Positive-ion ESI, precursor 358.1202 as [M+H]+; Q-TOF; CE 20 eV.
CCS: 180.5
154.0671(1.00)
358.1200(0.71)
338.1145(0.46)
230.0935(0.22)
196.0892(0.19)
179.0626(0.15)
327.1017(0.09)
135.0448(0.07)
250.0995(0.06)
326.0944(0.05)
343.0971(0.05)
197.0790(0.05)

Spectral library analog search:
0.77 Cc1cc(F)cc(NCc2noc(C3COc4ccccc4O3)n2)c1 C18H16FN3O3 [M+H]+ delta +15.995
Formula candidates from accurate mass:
C18H16FN3O4 (+1.2 ppm), C10H21ClFN7O2S (-5.8 ppm), C13H22F2NO6P (-6.6 ppm); 88 CHNOPSFCl formulas within 10 ppm
Predicted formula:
C18H16FN3O4
Neutral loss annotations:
CH3 (a methyl radical) to 343.0971; FH (hydrogen fluoride) to 338.1145; CH4O (methanol) to 326.0944
Elucidated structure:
O1c2ccccc2OCC1c1nc(CNc2cc(OC)ccc2F)no1
What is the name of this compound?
N-{[5-(2,3-dihydro-1,4-benzodioxin-2-yl)-1,2,4-oxadiazol-3-yl]methyl}-2-fluoro-5-methoxyaniline
